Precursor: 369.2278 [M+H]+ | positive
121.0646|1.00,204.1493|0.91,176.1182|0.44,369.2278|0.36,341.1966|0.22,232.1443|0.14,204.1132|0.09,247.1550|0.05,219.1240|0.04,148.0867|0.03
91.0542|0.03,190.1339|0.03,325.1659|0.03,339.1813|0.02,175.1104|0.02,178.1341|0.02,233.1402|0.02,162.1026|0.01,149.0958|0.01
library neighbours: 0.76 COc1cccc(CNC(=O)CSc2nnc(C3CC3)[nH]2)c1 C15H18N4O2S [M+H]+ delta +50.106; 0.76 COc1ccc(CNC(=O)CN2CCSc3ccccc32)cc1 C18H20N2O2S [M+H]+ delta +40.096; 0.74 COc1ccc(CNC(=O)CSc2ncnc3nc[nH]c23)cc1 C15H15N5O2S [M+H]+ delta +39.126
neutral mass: 368.2212
formula: C21H28N4O2
name: 2-(DIETHYLAMINO)-N-[(3-METHOXYPHENYL)METHYL]-5,6,7,8-TETRAHYDROQUINAZOLINE-6-CARBOXAMIDE
smiles: CCN(CC)c1ncc2c(n1)CCC(C(=O)NCc1cccc(OC)c1)C2
instrument: Orbitrap ID-X
collision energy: NCE 45
